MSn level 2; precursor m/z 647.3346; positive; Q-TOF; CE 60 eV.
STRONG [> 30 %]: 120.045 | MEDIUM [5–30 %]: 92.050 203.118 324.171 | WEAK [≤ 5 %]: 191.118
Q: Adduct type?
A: [2M+H]+
Q: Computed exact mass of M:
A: 323.1634
Q: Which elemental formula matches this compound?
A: C19H21N3O2
Q: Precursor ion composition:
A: C38H43N6O4+
Q: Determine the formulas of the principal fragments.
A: 324.171 C19H22N3O2+, 203.118 C12H15N2O+, 191.118 C11H15N2O+, 120.045 C7H6NO+, 92.050 C6H6N+
Q: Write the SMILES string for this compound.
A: CCN(C(=O)c1ccc(C)nc1)C1CCN(c2ccccc2)C1=O
Q: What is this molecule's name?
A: N-ethyl-6-methyl-N-(2-oxo-1-phenylpyrrolidin-3-yl)pyridine-3-carboxamide
